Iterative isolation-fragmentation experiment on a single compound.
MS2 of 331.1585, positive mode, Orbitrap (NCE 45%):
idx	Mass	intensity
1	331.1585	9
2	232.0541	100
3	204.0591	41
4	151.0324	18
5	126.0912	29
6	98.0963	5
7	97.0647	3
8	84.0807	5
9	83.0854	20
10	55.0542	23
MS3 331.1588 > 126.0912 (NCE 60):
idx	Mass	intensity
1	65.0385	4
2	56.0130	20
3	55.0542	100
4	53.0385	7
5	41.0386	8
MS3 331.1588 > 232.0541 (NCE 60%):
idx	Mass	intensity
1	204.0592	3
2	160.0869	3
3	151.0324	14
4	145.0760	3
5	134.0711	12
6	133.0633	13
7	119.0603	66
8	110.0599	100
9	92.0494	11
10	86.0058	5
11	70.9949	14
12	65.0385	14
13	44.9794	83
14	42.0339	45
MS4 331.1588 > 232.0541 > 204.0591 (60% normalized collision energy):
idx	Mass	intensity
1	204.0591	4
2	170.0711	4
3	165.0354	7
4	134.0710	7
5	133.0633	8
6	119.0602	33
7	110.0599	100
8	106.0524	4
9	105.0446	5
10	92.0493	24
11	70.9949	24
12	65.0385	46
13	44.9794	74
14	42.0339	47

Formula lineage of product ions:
C17H23N4OS+ -(C10H11N3S)-> C7H12NO+
C17H23N4OS+ -(C6H13N)-> C11H10N3OS+ -(CO)-> C10H10N3S+
Adduct	[M+H]+
Formula	C17H22N4OS
Smiles	Cc1ccnc(Nc2nc(C)c(C(=O)N3CCC(C)CC3)s2)c1
Name	4-METHYL-N-[4-METHYL-5-(4-METHYLPIPERIDINE-1-CARBONYL)-1,3-THIAZOL-2-YL]PYRIDIN-2-AMINE
